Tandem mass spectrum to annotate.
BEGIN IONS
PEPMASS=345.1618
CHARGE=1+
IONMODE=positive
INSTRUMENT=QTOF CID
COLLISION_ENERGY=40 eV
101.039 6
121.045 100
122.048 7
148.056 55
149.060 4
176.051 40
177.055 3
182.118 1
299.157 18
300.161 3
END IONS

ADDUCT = [M+H]+
FORMULA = C19H21FN2O3
SMILES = O=C(O)C1CC2CCCCC2N1Cc1coc(-c2cccc(F)c2)n1
